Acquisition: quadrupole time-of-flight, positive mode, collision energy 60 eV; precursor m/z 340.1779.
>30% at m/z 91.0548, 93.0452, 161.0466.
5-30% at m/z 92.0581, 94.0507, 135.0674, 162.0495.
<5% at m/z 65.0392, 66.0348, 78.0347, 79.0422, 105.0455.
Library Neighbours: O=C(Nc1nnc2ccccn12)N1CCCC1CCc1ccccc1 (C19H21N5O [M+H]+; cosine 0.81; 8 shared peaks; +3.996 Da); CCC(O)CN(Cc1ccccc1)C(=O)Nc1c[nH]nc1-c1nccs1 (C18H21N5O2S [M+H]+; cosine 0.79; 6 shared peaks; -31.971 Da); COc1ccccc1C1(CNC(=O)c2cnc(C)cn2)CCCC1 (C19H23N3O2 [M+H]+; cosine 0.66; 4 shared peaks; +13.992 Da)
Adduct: [M+H]+
Neutral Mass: 339.1695
Candidate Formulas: C12H27Cl2N7 (+0.4 ppm), C18H21N5O2 (+3.2 ppm), C14H26FNO7 (+3.8 ppm), C15H31ClNO3P (-7.0 ppm), C12H26ClN5O4 (+9.7 ppm); 31 CHNOPSFCl formulas within 10 ppm
Formula: C18H21N5O2
Fragments: 161.0466 C7H5N4O+; 135.0674 C6H7N4+; 91.0548 C7H7+
Smiles: CC(C)(O)CN(Cc1ccccc1)C(=O)Nc1nnc2ccccn12
